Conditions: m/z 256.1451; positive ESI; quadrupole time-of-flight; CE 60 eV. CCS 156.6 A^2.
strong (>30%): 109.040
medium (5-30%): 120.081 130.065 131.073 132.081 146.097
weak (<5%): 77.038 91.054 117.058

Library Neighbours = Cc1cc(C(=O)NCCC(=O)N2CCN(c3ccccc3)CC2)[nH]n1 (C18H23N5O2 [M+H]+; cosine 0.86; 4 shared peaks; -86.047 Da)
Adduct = [M+H]+
Neutral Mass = 255.1372
Candidate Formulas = C7H19ClFN7 (+1.5 ppm), C15H17N3O (+2.6 ppm), C14H22ClNO (-4.6 ppm), C10H17F4N3 (+7.7 ppm), C8H14FN9 (+8.6 ppm); 11 CHNOPSFCl formulas within 10 ppm
Formula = C15H17N3O
Fragments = 146.097 C10H12N+, 132.081 C9H10N+, 131.073 C9H9N+, 130.065 C9H8N+, 120.081 C8H10N+, 109.040 C5H5N2O+
Diagnostic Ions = 91.054 = benzyl/tropylium
Smiles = Cc1ccc2c(c1)CCCN2C(=O)c1cc(C)n[nH]1
Name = 6-methyl-1-(3-methyl-1H-pyrazole-5-carbonyl)-1,2,3,4-tetrahydroquinoline
